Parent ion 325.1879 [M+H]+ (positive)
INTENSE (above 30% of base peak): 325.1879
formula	C16H20N8
instrument	Orbitrap ID-X
collision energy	NCE 20%
